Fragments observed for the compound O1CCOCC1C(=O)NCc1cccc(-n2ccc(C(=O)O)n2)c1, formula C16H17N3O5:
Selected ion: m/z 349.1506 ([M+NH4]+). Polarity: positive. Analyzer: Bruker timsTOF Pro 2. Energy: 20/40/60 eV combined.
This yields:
103.055	5
130.065	10
155.061	10
185.072	100
200.081	5
201.066	23
314.114	95
332.124	82
CCS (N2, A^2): 256.3
